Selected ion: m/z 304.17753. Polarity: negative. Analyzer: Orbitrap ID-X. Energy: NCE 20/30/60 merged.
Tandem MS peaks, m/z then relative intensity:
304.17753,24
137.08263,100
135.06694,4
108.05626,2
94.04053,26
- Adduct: [M-H]-
- Monoisotopic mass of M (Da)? 305.1852
- Proposed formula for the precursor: C15H22N5O2-
- Annotated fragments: 137.08263 C6H9N4-; 135.06694 C6H7N4-; 94.04053 C4H4N3-
- Mass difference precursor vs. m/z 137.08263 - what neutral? C9H13NO2
- Molecular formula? C15H23N5O2
- In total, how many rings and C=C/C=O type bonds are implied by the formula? 7
- Output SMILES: CC(=O)NC1(C(=O)N2CCC(c3ncn[nH]3)C2)CCCCC1
